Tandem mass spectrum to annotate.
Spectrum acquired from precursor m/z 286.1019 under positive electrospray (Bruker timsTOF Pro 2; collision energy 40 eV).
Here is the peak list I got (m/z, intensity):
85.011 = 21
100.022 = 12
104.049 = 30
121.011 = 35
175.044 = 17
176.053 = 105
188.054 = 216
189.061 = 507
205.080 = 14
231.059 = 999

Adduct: [M+H]+
Formula: C15H15N3OS
Smiles: C#CCNC(=O)NCc1sc(-c2ccccc2)nc1C
